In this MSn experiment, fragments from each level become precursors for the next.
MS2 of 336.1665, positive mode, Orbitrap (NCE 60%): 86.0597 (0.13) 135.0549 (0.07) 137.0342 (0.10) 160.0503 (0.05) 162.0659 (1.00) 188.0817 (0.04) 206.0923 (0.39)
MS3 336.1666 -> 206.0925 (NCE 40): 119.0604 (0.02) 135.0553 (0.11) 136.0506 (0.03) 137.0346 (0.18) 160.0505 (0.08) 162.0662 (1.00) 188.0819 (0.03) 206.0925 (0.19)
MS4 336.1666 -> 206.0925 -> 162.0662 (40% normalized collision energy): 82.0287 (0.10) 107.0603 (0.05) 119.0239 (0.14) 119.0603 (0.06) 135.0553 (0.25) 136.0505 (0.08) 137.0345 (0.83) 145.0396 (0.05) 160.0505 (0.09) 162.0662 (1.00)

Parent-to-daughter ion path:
C15H22N5O4+ -(C5H10N2O2)-> C10H12N3O2+ -(C2H4O)-> C8H8N3O+
Which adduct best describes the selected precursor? [M+H]+. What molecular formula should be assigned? C15H21N5O4. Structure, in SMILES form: NC(=O)C1CN(C(=O)Nc2ccc(N3CCOCC3)nc2)CCO1.
